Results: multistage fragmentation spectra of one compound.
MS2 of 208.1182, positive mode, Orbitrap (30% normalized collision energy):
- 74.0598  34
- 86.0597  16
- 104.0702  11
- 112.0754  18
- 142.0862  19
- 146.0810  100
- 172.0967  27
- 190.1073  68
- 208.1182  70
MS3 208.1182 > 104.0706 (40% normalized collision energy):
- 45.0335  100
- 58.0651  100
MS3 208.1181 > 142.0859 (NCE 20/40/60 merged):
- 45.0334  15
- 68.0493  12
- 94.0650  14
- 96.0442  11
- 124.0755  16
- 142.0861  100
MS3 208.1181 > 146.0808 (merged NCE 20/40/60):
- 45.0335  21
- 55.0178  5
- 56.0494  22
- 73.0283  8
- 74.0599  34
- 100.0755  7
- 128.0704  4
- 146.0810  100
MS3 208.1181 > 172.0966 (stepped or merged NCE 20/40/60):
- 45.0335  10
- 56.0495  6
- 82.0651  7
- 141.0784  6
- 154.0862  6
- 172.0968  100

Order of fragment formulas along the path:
C8H18NO5+ -(C4H8O3)-> C4H10NO2+
C8H18NO5+ -(CH6O3)-> C7H12NO2+
C8H18NO5+ -(C2H6O2)-> C6H12NO3+
C8H18NO5+ -(H4O2)-> C8H14NO3+
adduct: [M+H]+
formula: C8H17NO5
np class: Alkaloids; Ornithine alkaloids; Pyrrolidine alkaloids
smiles: C(O)CN1CC(O)C(O)C(O)C1CO
name: Miglitol
reported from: Hintonia latiflora
